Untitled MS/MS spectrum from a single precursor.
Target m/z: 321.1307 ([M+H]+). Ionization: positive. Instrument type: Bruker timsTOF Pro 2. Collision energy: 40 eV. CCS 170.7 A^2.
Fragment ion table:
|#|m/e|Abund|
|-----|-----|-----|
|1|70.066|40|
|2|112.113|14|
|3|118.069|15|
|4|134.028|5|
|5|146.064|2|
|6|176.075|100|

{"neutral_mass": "320.1228", "precursor_ion": "C13H25N2O3S2+", "fragments": "176.075 C7H14NO2S+, 118.069 C5H12NS+, 70.066 C4H8N+", "diagnostic_ions": "70.066 = pyrrolinium (proline/pyrrolidine immonium)", "formula": "C13H24N2O3S2", "rdbe": "3", "groups": "amide; sulfonamide; thioether; pyrrolidine", "smiles": "CCCS(=O)(=O)N1CCCC1C(=O)N1CCSC(C)C1", "name": "2-methyl-4-[1-(propane-1-sulfonyl)pyrrolidine-2-carbonyl]thiomorpholine"}
